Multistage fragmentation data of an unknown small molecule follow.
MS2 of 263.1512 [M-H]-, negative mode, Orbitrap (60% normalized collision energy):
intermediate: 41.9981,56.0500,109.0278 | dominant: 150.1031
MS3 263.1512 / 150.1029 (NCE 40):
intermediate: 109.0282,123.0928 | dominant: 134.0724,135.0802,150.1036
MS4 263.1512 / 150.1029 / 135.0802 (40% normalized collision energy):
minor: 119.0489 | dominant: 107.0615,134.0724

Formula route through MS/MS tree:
C13H19N4O2-, minus C5H7NO2 gives C8H12N3-, minus CH3 gives C7H9N3-
What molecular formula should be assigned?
C13H20N4O2
Tentative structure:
CC(C)(C)c1ncc(NC(=O)N2CCOCC2)cn1
